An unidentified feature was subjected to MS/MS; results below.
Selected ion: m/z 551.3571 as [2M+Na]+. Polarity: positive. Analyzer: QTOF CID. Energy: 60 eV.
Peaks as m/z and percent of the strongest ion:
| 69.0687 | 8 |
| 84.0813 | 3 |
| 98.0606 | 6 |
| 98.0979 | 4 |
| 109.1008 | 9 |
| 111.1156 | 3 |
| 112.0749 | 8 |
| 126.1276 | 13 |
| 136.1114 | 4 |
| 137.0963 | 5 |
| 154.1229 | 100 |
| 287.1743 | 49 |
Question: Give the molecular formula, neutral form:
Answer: C15H24N2O2
Question: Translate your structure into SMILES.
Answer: CCC1CCCCCN1C(=O)c1cc(C(C)C)on1
